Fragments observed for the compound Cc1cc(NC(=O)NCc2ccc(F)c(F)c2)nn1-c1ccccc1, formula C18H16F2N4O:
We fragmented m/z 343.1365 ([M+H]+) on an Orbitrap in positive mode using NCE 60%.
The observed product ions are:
+++ 30-100% | 127.035
++ 5-30% | 200.082; 130.065; 131.060; 117.057; 132.080; 133.076; 157.076
+ 0-5% | 172.087; 174.102; 173.095; 160.050; 118.065; 155.060; 145.076
